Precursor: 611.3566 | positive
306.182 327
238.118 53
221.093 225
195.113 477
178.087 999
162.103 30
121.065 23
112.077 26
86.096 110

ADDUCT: [2M+H]+
FORMULA: C16H23N3O3
FRAGMENTS: 306.182 C16H24N3O3+, 221.093 C11H13N2O3+, 195.113 C10H15N2O2+, 178.087 C10H12NO2+, 86.096 C5H12N+
SMILES: CNC(=O)COc1cccc(CNC(=O)NCC2CC2C)c1
INSTRUMENT: Bruker timsTOF Pro 2
COLLISION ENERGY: 40 eV
CCS: 240.1
